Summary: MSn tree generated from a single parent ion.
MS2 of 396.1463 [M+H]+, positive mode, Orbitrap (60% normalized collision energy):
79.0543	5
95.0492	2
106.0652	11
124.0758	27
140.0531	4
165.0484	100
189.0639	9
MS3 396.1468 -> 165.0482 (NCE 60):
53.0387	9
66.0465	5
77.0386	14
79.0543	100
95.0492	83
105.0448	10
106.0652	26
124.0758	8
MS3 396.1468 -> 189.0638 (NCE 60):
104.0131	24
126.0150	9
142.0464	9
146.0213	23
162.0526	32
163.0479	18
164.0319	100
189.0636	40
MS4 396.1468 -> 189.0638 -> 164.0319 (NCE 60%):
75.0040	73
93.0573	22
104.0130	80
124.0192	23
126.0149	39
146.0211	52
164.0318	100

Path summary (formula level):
C18H21F3N5S+ -(C10H12F3N3)-> C8H9N2S+
C18H21F3N5S+ -(C10H13N3S)-> C8H8F3N2+
formula: C18H20F3N5S
class: Organoheterocyclic compounds > Diazinanes > Piperazines
smiles: Cc1cc(C)nc(NC(=S)N2CCN(c3ccc(C(F)(F)F)cn3)CC2)c1
